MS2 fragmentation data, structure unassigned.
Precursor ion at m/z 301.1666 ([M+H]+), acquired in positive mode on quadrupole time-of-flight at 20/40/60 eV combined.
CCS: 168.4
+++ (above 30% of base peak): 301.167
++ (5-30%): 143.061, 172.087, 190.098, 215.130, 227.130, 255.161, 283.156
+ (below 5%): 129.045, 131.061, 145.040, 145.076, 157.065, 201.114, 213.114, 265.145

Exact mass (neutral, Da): 300.1586. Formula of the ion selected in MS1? C16H21N4O2+. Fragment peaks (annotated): 283.156 C16H19N4O+; 255.161 C15H19N4+; 227.130 C13H15N4+; 172.087 C10H10N3+; 143.061 C9H7N2+. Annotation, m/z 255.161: C15H19N4+. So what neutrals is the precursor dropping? H2O (water) to 283.156; CH2O2 (formic acid (or H2O + CO)) to 255.161; C3H6O2 (C3H6O2 (methyl acetate or propionic acid)) to 227.130. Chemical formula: C16H20N4O2. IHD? 9. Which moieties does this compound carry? carboxylic acid; aniline nitrogen; benzene ring; piperidine; pyrimidine. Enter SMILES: n1c(N2CCCC(C(=O)O)C2)nc(N(C)C)c2ccccc12. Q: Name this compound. 1-[4-(dimethylamino)quinazolin-2-yl]piperidine-3-carboxylic acid.
